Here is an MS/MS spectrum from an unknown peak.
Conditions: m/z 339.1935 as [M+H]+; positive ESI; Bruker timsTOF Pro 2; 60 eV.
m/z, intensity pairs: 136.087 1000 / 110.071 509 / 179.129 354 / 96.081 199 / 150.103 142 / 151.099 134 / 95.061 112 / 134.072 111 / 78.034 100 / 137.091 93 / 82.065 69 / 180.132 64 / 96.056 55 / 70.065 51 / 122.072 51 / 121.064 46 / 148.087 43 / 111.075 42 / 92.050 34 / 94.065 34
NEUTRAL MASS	338.1855
PRECURSOR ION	C18H23N6O+
FRAGMENTS	179.129 C9H15N4+, 151.099 C7H11N4+, 150.103 C8H12N3+, 136.087 C7H10N3+, 134.072 C7H8N3+, 110.071 C5H8N3+, 96.081 C6H10N+, 95.061 C5H7N2+
FORMULA	C18H22N6O
RDBE	11
GROUPS	tertiary amine; benzene ring; piperidine
SMILES	c1cccc(-c2noc(CCN3CCCC(c4n[nH]c(C)n4)C3)n2)c1
NAME	3-(5-methyl-1H-1,2,4-triazol-3-yl)-1-[2-(3-phenyl-1,2,4-oxadiazol-5-yl)ethyl]piperidine
